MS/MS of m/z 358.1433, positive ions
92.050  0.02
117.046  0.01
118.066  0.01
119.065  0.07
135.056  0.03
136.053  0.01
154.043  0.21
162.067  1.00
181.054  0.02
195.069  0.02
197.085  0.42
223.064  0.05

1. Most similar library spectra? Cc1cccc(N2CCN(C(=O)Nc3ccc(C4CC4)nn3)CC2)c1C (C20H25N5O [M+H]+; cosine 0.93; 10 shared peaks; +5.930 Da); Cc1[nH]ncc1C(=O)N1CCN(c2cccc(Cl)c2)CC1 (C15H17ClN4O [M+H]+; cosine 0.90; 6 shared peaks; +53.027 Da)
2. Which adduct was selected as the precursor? [M+H]+
3. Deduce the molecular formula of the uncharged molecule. C18H20ClN5O
4. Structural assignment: O=C(Nc1ccc(C2CC2)nn1)N1CCN(c2ccccc2Cl)CC1
5. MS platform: Bruker timsTOF Pro 2
6. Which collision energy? 40 eV
7. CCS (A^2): 192.9
